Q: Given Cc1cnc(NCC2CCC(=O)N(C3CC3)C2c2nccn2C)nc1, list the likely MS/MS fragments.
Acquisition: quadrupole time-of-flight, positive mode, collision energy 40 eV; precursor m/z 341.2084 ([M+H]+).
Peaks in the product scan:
mz 163.088 intensity 100 (C9H11N2O+), mz 122.073 intensity 39 (C6H8N3+), mz 121.077 intensity 30 (C7H9N2+), mz 135.092 intensity 26 (C8H11N2+), mz 220.145 intensity 18 (C12H18N3O+), mz 150.092 intensity 14 (C9H12NO+), mz 133.077 intensity 9 (C8H9N2+), mz 202.135 intensity 6 (C12H16N3+),
mz 95.062 intensity 5 (C5H7N2+), mz 175.087 intensity 4 (C10H11N2O+), mz 147.092 intensity 3 (C9H11N2+), mz 232.145 intensity 2 (C13H18N3O+), mz 202.098 intensity 2 (C11H12N3O+), mz 83.061 intensity 2 (C4H7N2+)
